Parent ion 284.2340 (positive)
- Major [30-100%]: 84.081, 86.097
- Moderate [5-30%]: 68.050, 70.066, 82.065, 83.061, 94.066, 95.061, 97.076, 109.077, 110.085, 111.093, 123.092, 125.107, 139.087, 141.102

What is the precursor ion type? [M+H]+
Formula: C15H29N3O2
Proposed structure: C(C(=O)N1CC(C)N(CCOC)C(C)C1)N(C)C1CC1
Any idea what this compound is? 2-[cyclopropyl(methyl)amino]-1-[4-(2-methoxyethyl)-3,5-dimethylpiperazin-1-yl]ethan-1-one
MS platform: Bruker timsTOF Pro 2
Energy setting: 60 eV
Collision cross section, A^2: 172.8
